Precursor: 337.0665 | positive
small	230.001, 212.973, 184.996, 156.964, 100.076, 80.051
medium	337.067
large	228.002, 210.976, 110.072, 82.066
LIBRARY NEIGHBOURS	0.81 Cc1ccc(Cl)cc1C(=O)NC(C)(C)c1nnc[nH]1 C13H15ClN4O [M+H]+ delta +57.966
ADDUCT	[M+H]+
FORMULA	C14H17BrN4O
FRAGMENTS	228.002 C9H11BrNO+; 210.976 C9H8BrO+; 110.072 C5H8N3+
RDBE	8
GROUPS	amide; benzene ring; aryl bromide
SMILES	CCc1ccc(Br)cc1C(=O)NC(C)(C)c1c[nH]nn1
NAME	5-bromo-2-ethyl-N-[2-(1H-1,2,3-triazol-4-yl)propan-2-yl]benzamide
INSTRUMENT	Bruker timsTOF Pro 2
COLLISION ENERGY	20 eV
CCS	175.3
